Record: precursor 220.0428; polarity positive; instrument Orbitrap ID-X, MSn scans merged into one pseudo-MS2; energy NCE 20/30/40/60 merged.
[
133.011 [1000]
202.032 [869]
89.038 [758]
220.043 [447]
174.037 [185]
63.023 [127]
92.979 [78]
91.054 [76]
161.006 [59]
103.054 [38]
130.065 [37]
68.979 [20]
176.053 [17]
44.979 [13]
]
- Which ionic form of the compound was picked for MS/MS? [M+H]+
- Which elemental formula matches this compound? C11H9NO2S
- Which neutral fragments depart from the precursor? H2O (water) to 202.032, CH2O2 (formic acid (or H2O + CO)) to 174.037
- Top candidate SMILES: c1ccc(-c2nc(C)sc2C(=O)O)cc1
